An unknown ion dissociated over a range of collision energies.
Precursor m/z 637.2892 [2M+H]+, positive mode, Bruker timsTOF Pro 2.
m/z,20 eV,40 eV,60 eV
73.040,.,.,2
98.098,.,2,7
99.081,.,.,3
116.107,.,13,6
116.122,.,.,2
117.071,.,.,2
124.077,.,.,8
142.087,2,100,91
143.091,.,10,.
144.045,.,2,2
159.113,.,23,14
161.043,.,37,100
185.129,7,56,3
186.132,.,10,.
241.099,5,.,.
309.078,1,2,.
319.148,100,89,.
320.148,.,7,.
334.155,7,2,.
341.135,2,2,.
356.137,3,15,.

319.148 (C17H23N2O2S+) rules the low-energy spectrum, and 161.043 (C10H9S+) rules the high-energy one.
FRAGMENTS: 319.148 C17H23N2O2S+; 185.129 C9H17N2O2+; 161.043 C10H9S+; 159.113 C7H15N2O2+; 142.087 C7H12NO2+; 116.107 C6H14NO+
FORMULA: C17H22N2O2S
SMILES: CC(NC(=O)N1CCC(CO)CC1)c1csc2ccccc12
NAME: N-[1-(1-benzothiophen-3-yl)ethyl]-4-(hydroxymethyl)piperidine-1-carboxamide
